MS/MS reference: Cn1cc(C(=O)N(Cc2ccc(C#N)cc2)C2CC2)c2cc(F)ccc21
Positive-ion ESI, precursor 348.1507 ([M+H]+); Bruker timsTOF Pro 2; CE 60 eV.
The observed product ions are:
75.0234 61 C6H3+
89.0388 40 C7H5+
101.0390 474 C8H5+
107.0292 35
116.0496 97 C8H6N+
121.0453 201
128.0499 262 C9H6N+
129.0483 58
146.0407 193 C9H5FN+
148.0562 999 C9H7FN+
176.0513 947 C10H7FNO+
